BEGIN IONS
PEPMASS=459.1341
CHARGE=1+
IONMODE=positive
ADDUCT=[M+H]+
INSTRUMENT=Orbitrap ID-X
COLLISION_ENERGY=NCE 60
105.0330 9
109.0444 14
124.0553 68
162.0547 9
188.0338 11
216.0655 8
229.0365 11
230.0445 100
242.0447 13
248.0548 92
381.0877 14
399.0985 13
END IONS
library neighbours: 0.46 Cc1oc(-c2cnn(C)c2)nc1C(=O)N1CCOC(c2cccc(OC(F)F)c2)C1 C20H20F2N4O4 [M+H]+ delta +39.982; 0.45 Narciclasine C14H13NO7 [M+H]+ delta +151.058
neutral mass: 458.1278
candidate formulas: C29H18N2O4 (+0.4 ppm), C16H25F2N2O9P (+0.5 ppm), C14H26Cl2FN8O2P (-2.0 ppm), C26H19FN2O5 (-2.1 ppm), C28H21F2O2P (+4.6 ppm); 173 CHNOPSFCl formulas within 5 ppm
formula: C26H19FN2O5
fragments: 381.0877 C20H14FN2O5+; 242.0447 C13H8NO4+; 230.0445 C12H8NO4+; 124.0553 C7H7FN+; 109.0444 C7H6F+
diagnostic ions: 109.0444 = fluorobenzyl; 105.0330 = benzoyl
smiles: O=c1c(C(=O)c2ccccc2)cn(CC(=O)Nc2ccc(F)cc2)c2cc3c(cc12)OCCO3
